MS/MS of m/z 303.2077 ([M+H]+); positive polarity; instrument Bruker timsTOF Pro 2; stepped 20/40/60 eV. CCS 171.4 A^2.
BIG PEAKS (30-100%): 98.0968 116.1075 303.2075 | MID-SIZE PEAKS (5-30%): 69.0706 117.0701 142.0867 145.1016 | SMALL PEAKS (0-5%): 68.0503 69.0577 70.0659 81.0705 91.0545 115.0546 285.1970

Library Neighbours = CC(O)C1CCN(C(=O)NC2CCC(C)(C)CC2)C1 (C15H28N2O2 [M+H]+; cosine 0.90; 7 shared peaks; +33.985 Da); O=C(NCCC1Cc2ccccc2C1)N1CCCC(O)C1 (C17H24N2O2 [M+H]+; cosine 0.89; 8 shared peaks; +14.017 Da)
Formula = C18H26N2O2
Smiles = CC(O)C1CCN(C(=O)NCCC2Cc3ccccc3C2)C1
